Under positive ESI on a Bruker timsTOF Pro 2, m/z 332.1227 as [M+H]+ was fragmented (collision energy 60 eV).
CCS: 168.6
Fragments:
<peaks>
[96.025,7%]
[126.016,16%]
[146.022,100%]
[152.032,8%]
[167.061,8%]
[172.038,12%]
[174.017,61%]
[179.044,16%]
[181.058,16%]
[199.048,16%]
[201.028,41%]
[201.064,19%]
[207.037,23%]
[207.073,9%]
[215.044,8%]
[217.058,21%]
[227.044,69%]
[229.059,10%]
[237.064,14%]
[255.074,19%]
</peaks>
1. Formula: C14H16F3N3O3
2. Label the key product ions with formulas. 227.044 C10H6F3N2O+; 174.017 C7H3F3NO+; 146.022 C6H3F3N+
3. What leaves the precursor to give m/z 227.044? C4H11NO2
4. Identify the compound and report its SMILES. COC(=O)c1ccc(C(F)(F)F)nc1N1CCCC(C(N)=O)C1
